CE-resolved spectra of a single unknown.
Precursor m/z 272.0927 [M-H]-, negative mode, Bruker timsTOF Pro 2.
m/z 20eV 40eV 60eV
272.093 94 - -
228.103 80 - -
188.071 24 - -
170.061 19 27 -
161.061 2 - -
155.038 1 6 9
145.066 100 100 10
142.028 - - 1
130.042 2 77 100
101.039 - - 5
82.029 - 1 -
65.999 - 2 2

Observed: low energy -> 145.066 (C10H9O-) base peak; high energy -> 130.042 (C9H6O-) base peak.
FRAGMENTS	228.103 C14H14NO2-; 188.071 C11H10NO2-; 170.061 C11H8NO-; 145.066 C10H9O-; 130.042 C9H6O-
FORMULA	C15H15NO4
SMILES	O=C(NC1COC(=O)C1)c1coc2ccc(CC)cc12
NAME	5-ethyl-N-[(3S)-5-oxooxolan-3-yl]-1-benzofuran-3-carboxamide
